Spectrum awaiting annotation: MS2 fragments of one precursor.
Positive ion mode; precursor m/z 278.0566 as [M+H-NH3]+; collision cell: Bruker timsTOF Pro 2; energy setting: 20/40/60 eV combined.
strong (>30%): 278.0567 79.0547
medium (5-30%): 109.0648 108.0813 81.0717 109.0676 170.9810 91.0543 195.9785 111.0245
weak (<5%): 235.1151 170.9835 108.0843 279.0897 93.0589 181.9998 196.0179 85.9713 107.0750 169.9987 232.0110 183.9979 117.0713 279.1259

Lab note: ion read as [M+H-NH3]+, so M = 278.0566 + 16.0193 = 294.0759 Da.
Of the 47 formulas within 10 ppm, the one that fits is C10H13F3N4OS (-1.2 ppm, RDBE 5).
Fragments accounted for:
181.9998 C4H3F3N3S+, loss of C6H8O
170.9810 C6HF2N2S+, loss of C4H10FNO
169.9987 C3H3F3N3S+, loss of C7H8O
109.0648 C7H9O+, loss of C3H2F3N3S
108.0813 C7H10N+, loss of C3HF3N2OS
91.0543 C7H7+, loss of C3H4F3N3OS
81.0717 C6H9+, loss of C4H2F3N3OS
79.0547 C6H7+, loss of C4H4F3N3OS
The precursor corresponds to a C10H13F3N4OS species with structure CC1CCC(C(N)=O)CN1c1nnc(C(F)(F)F)s1.
